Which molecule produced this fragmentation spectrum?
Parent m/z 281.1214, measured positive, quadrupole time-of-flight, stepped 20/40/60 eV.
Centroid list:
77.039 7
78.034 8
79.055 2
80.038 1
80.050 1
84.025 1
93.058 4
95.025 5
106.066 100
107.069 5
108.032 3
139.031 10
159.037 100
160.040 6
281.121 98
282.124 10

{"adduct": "[M+H]+", "formula": "C13H14F2N4O", "smiles": "O=C(NCCc1cccnc1)c1ccn(CC(F)F)n1"}
